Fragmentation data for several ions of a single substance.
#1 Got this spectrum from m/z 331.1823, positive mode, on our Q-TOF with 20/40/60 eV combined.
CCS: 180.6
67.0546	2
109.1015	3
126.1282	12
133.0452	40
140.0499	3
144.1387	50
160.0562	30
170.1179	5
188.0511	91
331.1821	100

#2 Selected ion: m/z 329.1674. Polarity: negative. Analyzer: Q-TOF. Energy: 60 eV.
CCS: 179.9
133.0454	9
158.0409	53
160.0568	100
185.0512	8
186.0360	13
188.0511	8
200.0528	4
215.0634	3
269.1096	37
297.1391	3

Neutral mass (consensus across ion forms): 330.1750 from 331.1823 as [M+H]+; 330.1747 from 329.1674 as [M-H]-
1. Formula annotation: C19H23FN2O2
2. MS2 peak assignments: from the [M-H]- precursor, 269.1096 C16H14FN2O-; 186.0360 C11H5FNO-; 185.0512 C11H6FN2-; 160.0568 C10H7FN-; 158.0409 C10H5FN-
3. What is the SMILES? CCCC1(CO)CCN(C(=O)c2c[nH]cc2-c2ccc(F)cc2)C1
